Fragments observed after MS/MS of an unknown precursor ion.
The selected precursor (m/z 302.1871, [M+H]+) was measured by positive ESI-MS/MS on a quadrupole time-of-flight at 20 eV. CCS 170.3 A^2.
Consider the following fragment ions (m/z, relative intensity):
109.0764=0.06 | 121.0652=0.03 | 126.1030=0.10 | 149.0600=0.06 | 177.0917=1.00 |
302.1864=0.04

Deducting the [M+H]+ adduct from the precursor gives 302.1871 - 1.0073 = 301.1798 Da.
Note: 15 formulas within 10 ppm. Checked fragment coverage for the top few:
C10H23N9S +0.4 ppm, 100%
C17H23N3O2 +2.6 ppm, 100%
C12H24ClN7 +5.5 ppm, 100%
C10H20FN9O +7.8 ppm, 100%
Coverage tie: C17H23N3O2 and C10H23N9S. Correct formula C17H23N3O2, mass error +2.6 ppm, RDBE 8.
Product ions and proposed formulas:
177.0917 C11H13O2+, loss of C6H11N3
149.0600 C9H9O2+, loss of C8H15N3
126.1030 C6H12N3+, loss of C11H12O2
121.0652 C8H9O+, loss of C9H15N3O
109.0764 C6H9N2+, loss of C11H15NO2
Give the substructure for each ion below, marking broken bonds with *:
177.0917 *C1CCCOc2ccc(OC)cc21
149.0600 *CCOc1ccc(OC)cc1*
126.1030 *NCCCn1cccn1
109.0764 *CCCn1cccn1
Record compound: 7-methoxy-N-[3-(1H-pyrazol-1-yl)propyl]-2,3,4,5-tetrahydro-1-benzoxepin-5-amine [C17H23N3O2] COc1ccc2c(c1)C(NCCCn1cccn1)CCCO2
